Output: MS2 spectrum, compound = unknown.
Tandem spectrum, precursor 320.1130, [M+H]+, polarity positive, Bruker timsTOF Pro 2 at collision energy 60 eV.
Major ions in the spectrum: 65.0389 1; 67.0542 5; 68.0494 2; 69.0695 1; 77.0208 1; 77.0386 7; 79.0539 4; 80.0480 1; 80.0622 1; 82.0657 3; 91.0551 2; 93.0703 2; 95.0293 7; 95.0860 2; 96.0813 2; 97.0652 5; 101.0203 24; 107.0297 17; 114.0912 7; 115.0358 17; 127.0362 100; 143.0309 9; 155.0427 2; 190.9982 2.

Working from [M+H]+: M = 320.1130 - 1.0073 = 319.1057 Da.
Formula: C14H19F2NO3S, +1.1 ppm, RDBE 5 (one of 53 candidates at 10 ppm).
Fragment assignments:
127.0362 C7H5F2+, loss of C7H15NO3S
115.0358 C6H5F2+, loss of C8H15NO3S
114.0912 C6H12NO+, loss of C8H8F2O2S
107.0297 C7H4F+, loss of C7H16FNO3S
97.0652 C6H9O+, loss of C8H11F2NO2S
95.0293 C6H4F+, loss of C8H16FNO3S
79.0539 C6H7+, loss of C8H13F2NO3S
77.0386 C6H5+, loss of C8H15F2NO3S; phenyl
67.0542 C5H7+, loss of C9H13F2NO3S
Fragment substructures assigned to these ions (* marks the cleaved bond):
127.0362 *c1cc(F)c(C)cc1F
115.0358 *c1cc(F)c(*)cc1F
114.0912 *NC(*)CC1CCOC1
97.0652 *C(*)CC1CCOC1
This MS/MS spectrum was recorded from Cc1cc(F)c(S(=O)(=O)NC(C)CC2CCOC2)cc1F, which has the formula C14H19F2NO3S.
